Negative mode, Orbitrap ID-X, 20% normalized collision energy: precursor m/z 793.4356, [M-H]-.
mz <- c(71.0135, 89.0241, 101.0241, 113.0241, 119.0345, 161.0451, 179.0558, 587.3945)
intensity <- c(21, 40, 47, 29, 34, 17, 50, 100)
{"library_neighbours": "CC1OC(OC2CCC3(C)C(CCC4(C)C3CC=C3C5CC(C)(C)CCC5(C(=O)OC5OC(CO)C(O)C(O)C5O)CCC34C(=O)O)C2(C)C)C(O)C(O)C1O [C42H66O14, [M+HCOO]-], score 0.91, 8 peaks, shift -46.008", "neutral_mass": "794.4453", "formula": "C42H66O14", "diagnostic_ions": "113.0241 = hexuronic-acid or hexose ring fragment", "np_class": "Terpenoids; Triterpenoids", "smiles": "CC1CCC2(C(=O)OC3OC(CO)C(O)C(O)C3O)CCC3(C(=O)O)C(=CCC4C5(C)CCC(OC6OC(C)C(O)C(O)C6O)C(C)(C)C5CCC43C)C2C1C", "name": "Quinovic acid 3-O-(6-deoxy-beta-D-glucopyranoside) 28-O-beta-D-glucopyranosyl ester", "reported_from": "Uncaria tomentosa, Tetraena coccinea, Sinoadina racemosa, Tetraena alba"}
